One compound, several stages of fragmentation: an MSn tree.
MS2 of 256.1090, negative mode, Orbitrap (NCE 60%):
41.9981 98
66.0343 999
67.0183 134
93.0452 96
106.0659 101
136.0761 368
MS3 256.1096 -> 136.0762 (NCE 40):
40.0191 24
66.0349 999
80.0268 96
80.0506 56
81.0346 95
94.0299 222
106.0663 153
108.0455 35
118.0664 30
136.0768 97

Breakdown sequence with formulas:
C14H14N3O2- -(C6H4N2O)-> C8H10NO-
1. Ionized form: [M-H]-
2. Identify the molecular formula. C14H15N3O2
3. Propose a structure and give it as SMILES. O=C(Nc1ccncc1)N1CCCC1c1ccco1
4. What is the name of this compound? 2-(furan-2-yl)-N-(pyridin-4-yl)pyrrolidine-1-carboxamide
